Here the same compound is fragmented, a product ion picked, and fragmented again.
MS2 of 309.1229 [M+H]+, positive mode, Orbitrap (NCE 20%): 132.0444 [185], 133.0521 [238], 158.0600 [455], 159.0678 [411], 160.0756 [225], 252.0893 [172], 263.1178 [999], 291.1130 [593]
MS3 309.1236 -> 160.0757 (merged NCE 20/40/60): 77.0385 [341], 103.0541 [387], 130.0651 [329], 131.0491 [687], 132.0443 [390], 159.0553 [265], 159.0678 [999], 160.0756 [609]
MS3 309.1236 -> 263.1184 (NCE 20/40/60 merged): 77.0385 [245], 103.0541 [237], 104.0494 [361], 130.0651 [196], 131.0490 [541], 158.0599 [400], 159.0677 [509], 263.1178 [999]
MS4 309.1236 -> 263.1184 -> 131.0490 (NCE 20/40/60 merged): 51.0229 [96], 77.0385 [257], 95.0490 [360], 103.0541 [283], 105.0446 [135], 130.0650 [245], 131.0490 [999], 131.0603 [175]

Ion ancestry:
C18H17N2O3+ -(C8H7NO2)-> C10H10NO+
C18H17N2O3+ -(CH2O2)-> C17H15N2O+ -(C8H8N2)-> C9H7O+
- Suggest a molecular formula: C18H16N2O3
- What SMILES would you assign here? C#CCOc1ccccc1C=NNC(=O)C(O)c1ccccc1
- Putative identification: 2-hydroxy-2-phenyl-N'-[2-(2-propynyloxy)benzylidene]acetohydrazide
